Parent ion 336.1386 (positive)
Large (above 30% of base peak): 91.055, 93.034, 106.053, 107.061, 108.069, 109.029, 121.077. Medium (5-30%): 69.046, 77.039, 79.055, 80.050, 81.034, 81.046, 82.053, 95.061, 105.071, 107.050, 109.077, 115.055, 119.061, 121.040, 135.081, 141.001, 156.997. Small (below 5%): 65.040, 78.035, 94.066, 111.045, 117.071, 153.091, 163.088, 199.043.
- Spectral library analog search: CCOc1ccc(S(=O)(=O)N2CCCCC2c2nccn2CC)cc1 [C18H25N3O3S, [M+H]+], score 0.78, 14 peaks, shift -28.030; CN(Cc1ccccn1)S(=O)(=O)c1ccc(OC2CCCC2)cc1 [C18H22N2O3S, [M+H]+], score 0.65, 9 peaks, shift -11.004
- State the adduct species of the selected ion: [M+H]+
- Which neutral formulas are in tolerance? C11H24F3N3OS2 (+0.1 ppm), C9H21N9OS2 (+0.8 ppm), C11H24F2NO6P (+1.2 ppm), C16H21N3O3S (+2.9 ppm); 58 CHNOPSFCl formulas within 10 ppm
- Formula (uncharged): C16H21N3O3S
- Assign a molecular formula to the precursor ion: C16H22N3O3S+
- Assign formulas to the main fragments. 121.077 C7H9N2+, 108.069 C6H8N2+, 107.061 C6H7N2+, 106.053 C6H6N2+, 93.034 C6H5O+
- Annotated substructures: sulfonamide, benzene ring, pyrrolidine, imidazole
- Resolved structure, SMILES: CCCOc1ccc(S(=O)(=O)N2CCCC2c2ncc[nH]2)cc1
- MS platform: Bruker timsTOF Pro 2
- Energy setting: 60 eV
- CCS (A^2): 182.7
